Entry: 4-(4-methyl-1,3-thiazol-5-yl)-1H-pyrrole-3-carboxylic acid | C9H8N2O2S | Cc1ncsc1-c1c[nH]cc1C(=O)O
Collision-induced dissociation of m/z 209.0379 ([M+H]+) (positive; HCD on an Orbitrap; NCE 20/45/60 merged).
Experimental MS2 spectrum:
{"mz": [94.0649,120.0442,136.0214,163.0325,164.0165,165.0481,191.0274,209.0382],
 "intensity": [9,16,16,8,16,9,18,100]}
